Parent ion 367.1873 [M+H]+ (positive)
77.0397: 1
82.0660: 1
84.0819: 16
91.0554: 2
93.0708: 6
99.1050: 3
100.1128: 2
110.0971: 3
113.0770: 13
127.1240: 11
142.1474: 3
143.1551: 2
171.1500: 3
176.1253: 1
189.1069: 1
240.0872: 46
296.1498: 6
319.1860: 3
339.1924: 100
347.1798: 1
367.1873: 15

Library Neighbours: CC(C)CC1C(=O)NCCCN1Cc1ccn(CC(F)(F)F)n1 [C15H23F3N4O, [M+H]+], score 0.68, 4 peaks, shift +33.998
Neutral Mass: 366.1789
Formula: C16H28F2N2O3S
Fragments: 339.1924 C15H29F2N2O2S+, 240.0872 C9H16F2NO2S+, 127.1240 C7H15N2+, 113.0770 C7H10F+, 84.0819 C5H10N+
Neutral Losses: CO (carbon monoxide) to 339.1924
Rdbe: 3
Groups: lactam; sulfonamide
Smiles: CC(C)CC1C(=O)NCCCN1S(=O)(=O)CC1CCCCC1(F)F
Name: 4-[(2,2-difluorocyclohexyl)methanesulfonyl]-3-(2-methylpropyl)-1,4-diazepan-2-one
Instrument: Bruker timsTOF Pro 2
Collision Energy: 20/40/60 eV combined
Ccs: 181.6
